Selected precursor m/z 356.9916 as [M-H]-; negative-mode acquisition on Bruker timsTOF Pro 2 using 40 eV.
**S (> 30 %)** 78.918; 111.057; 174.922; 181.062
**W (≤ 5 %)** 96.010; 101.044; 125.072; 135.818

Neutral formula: C13H15BrN2O3S
Which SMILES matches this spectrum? O=C1C(NC(=O)c2scc(C)c2Br)CC(=O)N1C(C)C
Assigned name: 3-bromo-N-[2,5-dioxo-1-(propan-2-yl)pyrrolidin-3-yl]-4-methylthiophene-2-carboxamide
